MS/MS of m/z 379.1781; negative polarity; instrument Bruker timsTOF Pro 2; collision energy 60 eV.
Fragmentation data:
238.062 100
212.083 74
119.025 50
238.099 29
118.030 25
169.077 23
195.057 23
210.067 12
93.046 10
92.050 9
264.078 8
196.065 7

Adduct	[M-H]-
Formula	C21H24N4O3
Smiles	O=C(Nc1ccccn1)c1cccc(NC(=O)C2(N3CCOCC3)CCC2)c1
Name	3-[1-(morpholin-4-yl)cyclobutaneamido]-N-(pyridin-2-yl)benzamide
